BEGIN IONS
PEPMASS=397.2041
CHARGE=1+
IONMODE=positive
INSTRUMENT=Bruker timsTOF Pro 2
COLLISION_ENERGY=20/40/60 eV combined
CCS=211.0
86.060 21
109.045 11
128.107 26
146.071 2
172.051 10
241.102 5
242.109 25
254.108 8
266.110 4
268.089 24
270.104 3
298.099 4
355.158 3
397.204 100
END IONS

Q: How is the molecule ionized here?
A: [M+H]+
Q: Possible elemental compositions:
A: C19H34F2O2S2 (0.0 ppm), C22H25FN4O2 (+1.7 ppm), C14H29FN6O4S (+3.3 ppm), C23H34Cl2O (-4.7 ppm), C19H26F6N2 (-8.1 ppm); 79 CHNOPSFCl formulas within 10 ppm
Q: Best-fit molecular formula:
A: C22H25FN4O2
Q: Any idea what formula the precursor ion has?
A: C22H26FN4O2+
Q: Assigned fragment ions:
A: 268.089 C15H11FN3O+; 242.109 C14H13FN3+; 128.107 C7H14NO+
Q: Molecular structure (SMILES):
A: CC(C)N1CCOC(C(=O)Nc2ccc3[nH]c(Cc4ccccc4F)nc3c2)C1
Q: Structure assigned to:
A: N-{2-[(2-fluorophenyl)methyl]-1H-1,3-benzodiazol-5-yl}-4-(propan-2-yl)morpholine-2-carboxamide
